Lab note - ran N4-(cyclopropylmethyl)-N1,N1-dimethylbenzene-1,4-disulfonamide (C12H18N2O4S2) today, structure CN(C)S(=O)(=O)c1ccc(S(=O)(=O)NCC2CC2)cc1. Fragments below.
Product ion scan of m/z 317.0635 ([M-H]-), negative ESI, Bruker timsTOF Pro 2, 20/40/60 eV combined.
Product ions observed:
Big peaks (> 30 %): 145.0898, 161.0844, 209.0515, 253.1021, 317.0642
Mid-size peaks (5–30 %): 104.0509, 120.0456, 139.9938, 144.0820, 168.0120
Small peaks (≤ 5 %): 63.9631, 64.9711, 132.0117, 134.0271, 160.0755, 208.0439
